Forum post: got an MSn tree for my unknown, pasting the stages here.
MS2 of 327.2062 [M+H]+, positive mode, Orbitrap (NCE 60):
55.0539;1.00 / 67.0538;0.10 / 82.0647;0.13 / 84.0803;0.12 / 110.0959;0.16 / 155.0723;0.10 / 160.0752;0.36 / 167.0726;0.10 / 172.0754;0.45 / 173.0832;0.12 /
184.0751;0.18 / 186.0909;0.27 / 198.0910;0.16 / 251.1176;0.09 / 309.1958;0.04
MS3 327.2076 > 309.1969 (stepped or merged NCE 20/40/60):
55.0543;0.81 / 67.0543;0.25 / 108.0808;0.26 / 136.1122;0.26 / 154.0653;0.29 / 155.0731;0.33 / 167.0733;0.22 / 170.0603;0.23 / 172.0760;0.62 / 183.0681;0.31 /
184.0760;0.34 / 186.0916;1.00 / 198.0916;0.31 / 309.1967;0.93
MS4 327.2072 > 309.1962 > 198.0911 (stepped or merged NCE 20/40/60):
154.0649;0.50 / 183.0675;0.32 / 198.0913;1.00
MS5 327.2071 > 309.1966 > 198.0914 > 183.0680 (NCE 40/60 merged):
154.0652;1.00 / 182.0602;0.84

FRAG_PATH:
C20H27N2O2+ -(H2O)-> C20H25N2O+ -(C7H13N)-> C13H12NO+ -(CH3)-> C12H9NO+
- Which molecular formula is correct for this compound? C20H26N2O2
- Class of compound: Alkaloids and derivatives / Cinchona alkaloids
- Classification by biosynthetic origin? Alkaloids / Tryptophan alkaloids
- Translate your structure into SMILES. C1(CC)CN2CCC1CC2C(O)c1ccnc2ccc(OC)cc12
- What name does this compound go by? hydroquinidine
